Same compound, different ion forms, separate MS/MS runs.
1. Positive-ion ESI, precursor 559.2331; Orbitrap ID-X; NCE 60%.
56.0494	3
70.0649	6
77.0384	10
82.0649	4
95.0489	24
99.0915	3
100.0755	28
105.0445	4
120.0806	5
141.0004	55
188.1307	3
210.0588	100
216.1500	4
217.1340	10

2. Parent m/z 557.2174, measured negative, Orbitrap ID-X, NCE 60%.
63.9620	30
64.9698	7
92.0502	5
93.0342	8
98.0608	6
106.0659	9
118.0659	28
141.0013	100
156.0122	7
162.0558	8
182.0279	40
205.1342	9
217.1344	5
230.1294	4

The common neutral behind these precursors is 558.2258 from 559.2331 as [M+H]+; 558.2247 from 557.2174 as [M-H]-.
- Chemical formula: C26H34N6O6S
- Major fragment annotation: from the [M+H]+ precursor, 217.1340 C13H17N2O+; 210.0588 C10H12NO2S+; 141.0004 C6H5O2S+; 100.0755 C5H10NO+; 77.0384 C6H5+
- Which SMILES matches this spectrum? NC(N)=NCCCCC(=O)Nc1ccc(CC(NC(=O)C2CCCN2S(=O)(=O)c2ccccc2)C(=O)O)cc1
